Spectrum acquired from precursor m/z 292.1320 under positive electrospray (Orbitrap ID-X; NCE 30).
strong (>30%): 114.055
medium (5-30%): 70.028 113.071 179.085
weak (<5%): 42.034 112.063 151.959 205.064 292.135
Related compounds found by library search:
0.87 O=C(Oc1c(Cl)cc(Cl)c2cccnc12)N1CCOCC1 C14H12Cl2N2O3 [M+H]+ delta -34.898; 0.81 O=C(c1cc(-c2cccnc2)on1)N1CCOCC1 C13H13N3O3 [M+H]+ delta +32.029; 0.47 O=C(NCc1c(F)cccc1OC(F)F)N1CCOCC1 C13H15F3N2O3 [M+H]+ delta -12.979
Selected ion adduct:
[M+H]+
Which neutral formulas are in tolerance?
C14H17F4NO (+0.3 ppm), C11H21N3O4S (-1.9 ppm), C10H19FN5O2P (-4.5 ppm); 13 CHNOPSFCl formulas within 5 ppm
Proposed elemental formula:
C11H21N3O4S
Top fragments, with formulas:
179.085 C6H15N2O2S+; 114.055 C5H8NO2+; 113.071 C5H9N2O+; 70.028 C3H4NO+
Can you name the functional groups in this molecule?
sulfonamide, urea, piperazine, morpholine
Which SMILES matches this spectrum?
CCS(=O)(=O)N1CCN(C(=O)N2CCOCC2)CC1
